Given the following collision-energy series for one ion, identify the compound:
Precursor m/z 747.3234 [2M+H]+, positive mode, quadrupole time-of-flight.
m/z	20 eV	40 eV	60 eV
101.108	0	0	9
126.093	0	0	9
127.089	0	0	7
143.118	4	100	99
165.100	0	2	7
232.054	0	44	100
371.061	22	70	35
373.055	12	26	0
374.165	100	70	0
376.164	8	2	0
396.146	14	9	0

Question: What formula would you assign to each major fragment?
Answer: 232.054 C11H10N3OS+, 143.118 C7H15N2O+
Question: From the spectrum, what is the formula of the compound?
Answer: C18H23N5O2S
Question: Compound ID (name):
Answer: 4-acetyl-N-[5-(3,5-dimethylphenyl)-1,3,4-thiadiazol-2-yl]-2-methylpiperazine-1-carboxamide
Question: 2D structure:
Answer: CC(=O)N1CCN(C(=O)Nc2nnc(-c3cc(C)cc(C)c3)s2)C(C)C1
